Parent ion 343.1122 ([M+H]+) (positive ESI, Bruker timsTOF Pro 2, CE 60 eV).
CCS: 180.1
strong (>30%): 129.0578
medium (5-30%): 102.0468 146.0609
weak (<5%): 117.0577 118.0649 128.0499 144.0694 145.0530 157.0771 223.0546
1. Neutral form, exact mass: 342.1038
2. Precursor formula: C18H19N2O3S+
3. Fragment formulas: 129.0578 C9H7N+, 128.0499 C9H6N+, 117.0577 C8H7N+, 102.0468 C8H6+
4. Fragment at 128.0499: C9H6N+
5. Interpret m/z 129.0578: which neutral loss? C9H12NO3S
6. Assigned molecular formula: C18H18N2O3S
7. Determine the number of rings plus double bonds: 11
8. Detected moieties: alcohol, sulfonamide, benzene ring, pyridine
9. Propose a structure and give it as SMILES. CN(C(CO)c1ccccc1)S(=O)(=O)c1cccc2cnccc12
